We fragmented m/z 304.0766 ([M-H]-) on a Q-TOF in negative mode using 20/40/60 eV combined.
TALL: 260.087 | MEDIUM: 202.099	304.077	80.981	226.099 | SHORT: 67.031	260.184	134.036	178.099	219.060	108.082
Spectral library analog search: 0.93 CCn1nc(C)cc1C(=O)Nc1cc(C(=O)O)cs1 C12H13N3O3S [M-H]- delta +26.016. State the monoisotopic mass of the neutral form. 305.0834. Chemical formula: C14H15N3O3S. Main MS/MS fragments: 260.087 C13H14N3OS-, 80.981 C4HS-. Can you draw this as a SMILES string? O=C(O)c1csc(NC(=O)c2ccnn2C2CCCC2)c1.
